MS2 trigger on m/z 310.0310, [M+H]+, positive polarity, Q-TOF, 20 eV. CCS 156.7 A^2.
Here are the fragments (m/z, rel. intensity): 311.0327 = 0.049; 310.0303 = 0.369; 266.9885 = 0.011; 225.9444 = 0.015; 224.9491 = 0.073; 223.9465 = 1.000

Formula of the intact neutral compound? C11H12BrN5O. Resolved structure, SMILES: O=C(c1cnn2cc(Br)cnc12)N1CCNCC1.
